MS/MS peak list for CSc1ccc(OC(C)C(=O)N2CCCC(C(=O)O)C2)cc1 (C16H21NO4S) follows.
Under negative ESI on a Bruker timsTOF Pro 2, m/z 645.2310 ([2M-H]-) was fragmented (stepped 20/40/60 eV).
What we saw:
strong (>30%): 322.111 [C16H20NO4S-]
medium (5-30%): 139.022 [C7H7OS-] 191.076 206.101 [C12H16NS-]
